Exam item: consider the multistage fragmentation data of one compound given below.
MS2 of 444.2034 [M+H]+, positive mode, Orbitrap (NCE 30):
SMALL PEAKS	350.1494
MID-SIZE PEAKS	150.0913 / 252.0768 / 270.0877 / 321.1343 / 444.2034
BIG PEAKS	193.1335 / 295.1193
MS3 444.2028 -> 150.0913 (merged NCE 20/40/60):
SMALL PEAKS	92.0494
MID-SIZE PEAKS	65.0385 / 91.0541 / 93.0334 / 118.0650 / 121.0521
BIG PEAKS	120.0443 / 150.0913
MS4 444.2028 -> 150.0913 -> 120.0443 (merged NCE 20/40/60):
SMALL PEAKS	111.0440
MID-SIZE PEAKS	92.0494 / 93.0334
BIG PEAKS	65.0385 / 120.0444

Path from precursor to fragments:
C25H26N5O3+ -(C16H14N4O2)-> C9H12NO+ -(C2H6)-> C7H6NO+
Provide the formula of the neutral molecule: C25H25N5O3. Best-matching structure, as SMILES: COc1ccccc1N1CCN(C(=O)c2c[nH]c3c(c(C)nn3-c3ccccc3)c2=O)CC1.
